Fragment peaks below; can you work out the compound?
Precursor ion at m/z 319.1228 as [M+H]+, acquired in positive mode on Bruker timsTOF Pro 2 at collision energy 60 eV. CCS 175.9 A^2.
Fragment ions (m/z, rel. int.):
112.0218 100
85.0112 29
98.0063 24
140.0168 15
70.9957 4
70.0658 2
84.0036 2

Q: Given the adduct [M+H]+, what is the neutral mass? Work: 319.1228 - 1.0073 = 318.1155 Da.
Mass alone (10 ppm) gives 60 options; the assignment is C15H18N4O2S, error +1.5 ppm, RDBE 9.
Explained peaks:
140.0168 C6H6NOS+, loss of C9H13N3O
112.0218 C5H6NS+, loss of C10H13N3O2
98.0063 C4H4NS+, loss of C11H15N3O2
Solution: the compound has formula C15H18N4O2S and SMILES O=C(CCc1cscn1)N1CCCC1c1noc(C2CC2)n1.
